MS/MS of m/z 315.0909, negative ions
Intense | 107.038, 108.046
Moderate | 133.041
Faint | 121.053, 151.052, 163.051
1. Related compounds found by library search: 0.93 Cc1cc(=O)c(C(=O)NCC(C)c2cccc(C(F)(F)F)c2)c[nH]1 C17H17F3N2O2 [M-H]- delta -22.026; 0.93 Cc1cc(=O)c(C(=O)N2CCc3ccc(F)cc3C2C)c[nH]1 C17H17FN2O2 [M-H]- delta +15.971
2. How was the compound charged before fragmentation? [M-H]-
3. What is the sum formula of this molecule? C17H17ClN2O2
4. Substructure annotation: amide, benzene ring, pyridine, pyrrolidine, aryl chloride
5. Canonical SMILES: Cc1cncc(C(=O)N2CCC(c3cccc(Cl)c3)C2)c1O
6. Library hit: 3-[3-(3-chlorophenyl)pyrrolidine-1-carbonyl]-5-methylpyridin-4-ol
7. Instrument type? Bruker timsTOF Pro 2
8. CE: 60 eV
9. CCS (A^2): 177.3
